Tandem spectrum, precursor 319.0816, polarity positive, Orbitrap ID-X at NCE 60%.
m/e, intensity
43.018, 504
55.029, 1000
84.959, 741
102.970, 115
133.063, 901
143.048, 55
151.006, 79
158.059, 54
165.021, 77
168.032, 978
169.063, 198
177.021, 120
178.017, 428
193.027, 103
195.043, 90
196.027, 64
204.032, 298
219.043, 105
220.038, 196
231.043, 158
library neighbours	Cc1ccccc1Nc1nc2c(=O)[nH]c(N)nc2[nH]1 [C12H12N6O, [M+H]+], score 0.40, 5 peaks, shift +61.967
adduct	[M+H]+
candidate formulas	C12H11ClN8O (-0.3 ppm), C9H14N6O5S (-1.0 ppm), C10H21ClFN2O2PS (+2.9 ppm), C11H24Cl2N2S2 (-4.6 ppm); 37 CHNOPSFCl formulas within 5 ppm
formula	C12H11ClN8O
rdbe	11
smiles	O=C(CCn1cnnn1)Nc1cc(Cl)ccc1-n1cncn1
